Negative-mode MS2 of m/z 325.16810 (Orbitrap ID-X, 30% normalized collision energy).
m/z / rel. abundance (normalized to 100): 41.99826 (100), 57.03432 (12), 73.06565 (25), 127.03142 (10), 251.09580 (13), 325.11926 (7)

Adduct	[M-H]-
Formula	C15H23FN4O3
Fragments	251.09580 C11H12FN4O2-, 127.03142 C5H4FN2O-, 73.06565 C4H9O-, 57.03432 C3H5O-, 41.99826 CNO-
Smiles	N(C)(CC1CN(C(=O)OC(C)(C)C)C1)c1nc(C)c(F)c(=O)[nH]1
